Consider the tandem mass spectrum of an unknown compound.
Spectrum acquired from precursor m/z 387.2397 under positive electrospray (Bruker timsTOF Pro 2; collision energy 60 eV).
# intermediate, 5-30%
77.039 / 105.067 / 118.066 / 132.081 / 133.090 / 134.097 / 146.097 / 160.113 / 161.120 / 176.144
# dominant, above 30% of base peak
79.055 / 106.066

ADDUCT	[M+H]+
NEUTRAL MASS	386.2318
PRECURSOR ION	C21H31N4O3+
FRAGMENTS	176.144 C12H18N+; 146.097 C10H12N+; 133.090 C9H11N+; 118.066 C8H8N+; 106.066 C7H8N+
DIAGNOSTIC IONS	77.039 = phenyl
FORMULA	C21H30N4O3
RDBE	9
GROUPS	amide, methoxy, aniline nitrogen, benzene ring, pyrrolidine
SMILES	Cc1nnc(C2CC(OC)CN2C(=O)c2cccc(NC(C)C(C)C)c2C)o1
